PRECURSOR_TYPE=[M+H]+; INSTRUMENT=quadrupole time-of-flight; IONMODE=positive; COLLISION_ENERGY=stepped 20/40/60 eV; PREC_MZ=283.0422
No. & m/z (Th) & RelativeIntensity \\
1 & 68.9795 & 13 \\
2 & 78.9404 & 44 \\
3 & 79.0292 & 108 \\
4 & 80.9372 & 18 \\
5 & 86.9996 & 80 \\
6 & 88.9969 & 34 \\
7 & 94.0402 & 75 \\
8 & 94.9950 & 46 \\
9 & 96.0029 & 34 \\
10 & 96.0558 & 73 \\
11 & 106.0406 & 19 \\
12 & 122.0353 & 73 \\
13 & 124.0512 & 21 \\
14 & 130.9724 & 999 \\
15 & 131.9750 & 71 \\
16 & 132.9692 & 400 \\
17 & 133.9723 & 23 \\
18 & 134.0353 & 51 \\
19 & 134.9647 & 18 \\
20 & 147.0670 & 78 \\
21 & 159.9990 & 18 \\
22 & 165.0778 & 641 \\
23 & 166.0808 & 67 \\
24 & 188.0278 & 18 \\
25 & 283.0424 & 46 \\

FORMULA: C11H11ClN4OS
SMILES: CN(Cc1ccc(Cl)s1)C(=O)c1nccnc1N
